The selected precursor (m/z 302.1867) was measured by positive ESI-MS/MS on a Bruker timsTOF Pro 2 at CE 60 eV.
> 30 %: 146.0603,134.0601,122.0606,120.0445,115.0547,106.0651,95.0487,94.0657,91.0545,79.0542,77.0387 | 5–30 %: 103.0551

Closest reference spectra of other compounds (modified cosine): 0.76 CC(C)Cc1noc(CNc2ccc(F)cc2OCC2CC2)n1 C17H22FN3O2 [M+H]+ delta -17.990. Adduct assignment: [M+H]+. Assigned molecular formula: C17H23N3O2. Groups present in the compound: aniline nitrogen; benzene ring. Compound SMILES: CC(C)Cc1noc(CNc2ccccc2OCC2CC2)n1.
